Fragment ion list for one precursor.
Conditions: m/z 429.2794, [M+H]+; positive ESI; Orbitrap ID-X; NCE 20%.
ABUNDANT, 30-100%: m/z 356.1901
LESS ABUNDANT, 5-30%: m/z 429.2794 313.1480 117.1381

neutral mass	428.2722
precursor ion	C23H37N6S+
fragments	356.1901 C19H26N5S+, 313.1480 C17H21N4S+, 117.1381 C6H17N2+
neutral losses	C4H11N (diethylamine) to 356.1901
formula	C23H36N6S
rdbe	9
class	Organoheterocyclic compounds > Diazinanes > Piperazines
groups	tertiary amine; aniline nitrogen; benzene ring; pyridine; piperazine
smiles	CCN(CC)CCNC(=S)Nc1ccc2nc(N3CCN(CC)CC3)cc(C)c2c1
name	D-I03
